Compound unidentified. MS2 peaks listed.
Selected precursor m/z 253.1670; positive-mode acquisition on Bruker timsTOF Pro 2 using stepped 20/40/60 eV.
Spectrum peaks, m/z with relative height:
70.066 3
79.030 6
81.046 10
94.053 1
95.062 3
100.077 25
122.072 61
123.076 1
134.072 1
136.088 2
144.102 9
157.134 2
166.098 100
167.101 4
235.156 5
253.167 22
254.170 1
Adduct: [M+H]+
Formula: C12H20N4O2
Smiles: O1CCN(CC(O)CN(C)c2cnccn2)CC1
